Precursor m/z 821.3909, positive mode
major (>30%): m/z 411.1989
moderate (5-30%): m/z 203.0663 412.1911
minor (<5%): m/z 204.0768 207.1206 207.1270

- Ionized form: [2M+H]+
- Molecule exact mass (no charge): 410.1918
- Elemental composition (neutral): C23H24F2N4O
- Peak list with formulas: 411.1989 C23H25F2N4O+
- Which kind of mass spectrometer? Bruker timsTOF Pro 2
- Collision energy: 20 eV
- Collision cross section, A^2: 290.3
